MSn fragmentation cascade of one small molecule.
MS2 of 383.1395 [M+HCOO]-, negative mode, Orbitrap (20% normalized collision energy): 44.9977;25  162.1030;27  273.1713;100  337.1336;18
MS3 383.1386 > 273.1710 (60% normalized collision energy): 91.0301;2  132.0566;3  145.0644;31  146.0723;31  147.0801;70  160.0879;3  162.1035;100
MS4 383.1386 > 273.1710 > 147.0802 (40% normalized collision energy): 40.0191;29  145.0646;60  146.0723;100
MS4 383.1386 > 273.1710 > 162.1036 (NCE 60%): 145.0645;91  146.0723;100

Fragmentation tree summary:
C16H23N4O5S- -(CH2O4S)-> C15H21N4O- -(C7H12NO)-> C8H9N3-
C16H23N4O5S- -(CH2O4S)-> C15H21N4O- -(C6H9NO)-> C9H12N3-
Which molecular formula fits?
C15H22N4O3S
Deduced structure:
Cc1cc2c(cc1NC(=O)NC1CCCC1)N(C)S(=O)(=O)N2C
